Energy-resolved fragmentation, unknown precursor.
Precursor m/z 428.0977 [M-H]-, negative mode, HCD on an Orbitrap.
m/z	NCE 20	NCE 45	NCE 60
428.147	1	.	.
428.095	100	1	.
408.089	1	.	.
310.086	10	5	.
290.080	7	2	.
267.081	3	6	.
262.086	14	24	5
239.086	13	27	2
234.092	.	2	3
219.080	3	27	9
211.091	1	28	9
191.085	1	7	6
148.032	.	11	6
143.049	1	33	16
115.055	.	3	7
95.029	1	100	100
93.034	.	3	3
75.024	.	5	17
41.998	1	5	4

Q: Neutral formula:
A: C22H20FNO5S
Q: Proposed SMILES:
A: Cc1ccc(C(O)=C2C(=O)C(=O)N(C3CCS(=O)(=O)C3)C2c2ccccc2F)cc1
